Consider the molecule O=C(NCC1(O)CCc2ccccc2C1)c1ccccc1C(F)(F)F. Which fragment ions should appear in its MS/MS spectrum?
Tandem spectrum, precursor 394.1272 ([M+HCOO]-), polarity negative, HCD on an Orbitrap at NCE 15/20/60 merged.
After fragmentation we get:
348.1200 / 1.00 [C19H17F3NO2-]
145.0259 / 0.63
44.9977 / 0.44
330.1093 / 0.41
41.9980 / 0.11 [CNO-]
184.0754 / 0.06
189.0155 / 0.03
202.0860 / 0.02
156.0806 / 0.02
97.0161 / 0.02
